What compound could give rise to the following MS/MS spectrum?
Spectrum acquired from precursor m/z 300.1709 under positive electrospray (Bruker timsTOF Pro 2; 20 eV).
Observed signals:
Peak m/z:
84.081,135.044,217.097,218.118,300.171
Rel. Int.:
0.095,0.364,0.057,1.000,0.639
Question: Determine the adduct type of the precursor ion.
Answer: [M+H]+
Question: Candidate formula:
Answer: C17H21N3O2
Question: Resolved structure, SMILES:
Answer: c1c(C)cnn1C1CCCN(Cc2cccc3c2OCO3)C1
